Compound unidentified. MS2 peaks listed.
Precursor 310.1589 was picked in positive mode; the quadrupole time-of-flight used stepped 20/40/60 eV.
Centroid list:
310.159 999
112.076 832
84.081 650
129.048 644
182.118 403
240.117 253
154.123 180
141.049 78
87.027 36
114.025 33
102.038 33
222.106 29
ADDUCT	[M+H]+
NEUTRAL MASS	309.1511
PRECURSOR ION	C15H24N3O2S+
FRAGMENTS	240.117 C11H18N3OS+; 182.118 C10H16NO2+; 154.123 C9H16NO+; 141.049 C6H9N2S+; 129.048 C5H9N2S+; 114.025 C4H6N2S+; 112.076 C6H10NO+; 84.081 C5H10N+
DIAGNOSTIC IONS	84.081 = tetrahydropyridinium (piperidine type)
FORMULA	C15H23N3O2S
RDBE	6
GROUPS	amide; piperidine; thiazole
SMILES	CCCC(=O)N1CCCC(C(=O)Nc2ncc(CC)s2)C1
